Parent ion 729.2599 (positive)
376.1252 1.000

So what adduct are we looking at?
[2M+Na]+
Formula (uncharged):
C17H18F3N3O2
IHD?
9
MS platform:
Bruker timsTOF Pro 2
CE:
60 eV
CCS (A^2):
256.0
